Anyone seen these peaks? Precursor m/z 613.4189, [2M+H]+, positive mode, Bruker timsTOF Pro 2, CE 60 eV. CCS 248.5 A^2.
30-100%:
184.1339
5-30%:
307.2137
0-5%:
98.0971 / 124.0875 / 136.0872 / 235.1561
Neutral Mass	306.2056
Formula	C16H26N4O2
Smiles	Cn1c(CN2CC(C)(C)OC3(CCOC3)C2)nnc1C1CC1
